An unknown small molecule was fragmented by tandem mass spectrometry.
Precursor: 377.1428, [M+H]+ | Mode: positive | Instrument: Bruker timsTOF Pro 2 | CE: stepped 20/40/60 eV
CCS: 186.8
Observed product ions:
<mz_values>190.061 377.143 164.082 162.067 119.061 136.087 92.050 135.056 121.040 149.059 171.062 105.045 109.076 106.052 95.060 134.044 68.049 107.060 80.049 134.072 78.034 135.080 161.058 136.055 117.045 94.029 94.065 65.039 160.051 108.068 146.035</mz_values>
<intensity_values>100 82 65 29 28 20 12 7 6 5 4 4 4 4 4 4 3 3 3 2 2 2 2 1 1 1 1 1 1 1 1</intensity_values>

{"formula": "C18H18F2N4O3", "smiles": "Cn1nc(-c2ccco2)cc1NC(=O)NCc1cccc(OCC(F)F)c1", "name": "1-{[3-(2,2-difluoroethoxy)phenyl]methyl}-3-[3-(furan-2-yl)-1-methyl-1H-pyrazol-5-yl]urea"}
